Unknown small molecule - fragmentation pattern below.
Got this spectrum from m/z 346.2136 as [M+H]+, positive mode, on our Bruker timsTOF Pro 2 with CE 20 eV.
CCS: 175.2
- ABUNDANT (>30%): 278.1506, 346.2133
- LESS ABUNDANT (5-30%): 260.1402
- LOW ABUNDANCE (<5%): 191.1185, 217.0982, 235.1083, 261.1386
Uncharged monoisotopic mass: 345.2052
What's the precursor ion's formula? C19H28N3O3+
Composition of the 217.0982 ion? C12H13N2O2+
Which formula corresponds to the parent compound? C19H27N3O3
Groups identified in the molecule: urea; pyridine; piperidine
In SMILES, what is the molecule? O=C(NCCOC1CCCC1)N1CC2CC(C1)c1cccc(=O)n1C2
Name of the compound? (1R,9R)-N-[2-(cyclopentyloxy)ethyl]-6-oxo-7,11-diazatricyclo[7.3.1.0,2,7]trideca-2,4-diene-11-carboxamide
